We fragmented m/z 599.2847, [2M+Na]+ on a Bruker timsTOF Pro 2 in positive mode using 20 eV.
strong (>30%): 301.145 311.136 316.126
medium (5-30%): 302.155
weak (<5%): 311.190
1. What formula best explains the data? C16H20N2O3
2. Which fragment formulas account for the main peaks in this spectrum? 311.136 C16H20N2NaO3+
